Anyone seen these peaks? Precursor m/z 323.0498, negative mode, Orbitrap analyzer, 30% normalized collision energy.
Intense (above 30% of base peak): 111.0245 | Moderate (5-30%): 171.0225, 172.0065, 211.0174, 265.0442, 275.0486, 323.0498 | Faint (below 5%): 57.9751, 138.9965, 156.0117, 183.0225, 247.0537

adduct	[M-H]-
precursor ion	C14H12FN2O4S-
formula	C14H13FN2O4S
rdbe	9
groups	ester, amide, methoxy, benzene ring, thiazole, aryl fluoride
smiles	COC(=O)c1sc(NC(=O)COc2ccccc2F)nc1C
